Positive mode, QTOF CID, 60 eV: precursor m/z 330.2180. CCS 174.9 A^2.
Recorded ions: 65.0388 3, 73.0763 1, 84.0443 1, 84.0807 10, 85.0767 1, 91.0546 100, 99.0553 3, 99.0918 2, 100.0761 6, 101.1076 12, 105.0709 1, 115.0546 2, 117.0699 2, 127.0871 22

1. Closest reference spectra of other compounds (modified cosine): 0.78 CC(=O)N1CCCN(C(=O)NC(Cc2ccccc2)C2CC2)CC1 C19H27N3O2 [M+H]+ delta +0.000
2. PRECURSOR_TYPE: [M+H]+
3. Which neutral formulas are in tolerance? C19H27N3O2 (+1.2 ppm), C14H30F3N3S (-1.6 ppm), C18H32ClNO2 (-4.4 ppm), C13H29F2N3O4 (-5.7 ppm), C16H31N3O2S (-9.0 ppm); 20 CHNOPSFCl formulas within 10 ppm
4. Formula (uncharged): C19H27N3O2
5. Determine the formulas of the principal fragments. 127.0871 C6H11N2O+, 101.1076 C5H13N2+, 100.0761 C5H10NO+, 91.0546 C7H7+, 84.0807 C5H10N+
6. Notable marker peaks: 91.0546 = benzyl/tropylium
7. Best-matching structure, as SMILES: C=CCCC(NC(=O)N1CCCN(C(C)=O)CC1)c1ccccc1
8. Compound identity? 4-acetyl-N-(1-phenylpent-4-en-1-yl)-1,4-diazepane-1-carboxamide
